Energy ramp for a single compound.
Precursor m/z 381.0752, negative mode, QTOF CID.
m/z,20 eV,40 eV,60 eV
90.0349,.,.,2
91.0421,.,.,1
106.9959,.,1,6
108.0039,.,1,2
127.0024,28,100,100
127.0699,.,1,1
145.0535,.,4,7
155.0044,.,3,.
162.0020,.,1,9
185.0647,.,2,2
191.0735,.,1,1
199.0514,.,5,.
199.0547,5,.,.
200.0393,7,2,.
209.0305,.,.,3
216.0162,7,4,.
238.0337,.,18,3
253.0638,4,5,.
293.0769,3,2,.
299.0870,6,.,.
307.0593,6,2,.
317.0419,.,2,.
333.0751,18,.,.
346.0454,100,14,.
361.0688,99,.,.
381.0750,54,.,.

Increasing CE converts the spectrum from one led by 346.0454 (C16H14N2O3S2-) to one led by 127.0024 (C6H4FS-).
Which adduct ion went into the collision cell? [M-H]-. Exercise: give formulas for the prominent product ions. 361.0688 C17H17N2O3S2-, 346.0454 C16H14N2O3S2-, 238.0337 C14H8NOS-, 127.0024 C6H4FS-. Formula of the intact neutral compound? C17H19FN2O3S2. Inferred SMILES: CC(Sc1ccccc1F)C(=O)Nc1cccc(S(=O)(=O)N(C)C)c1.
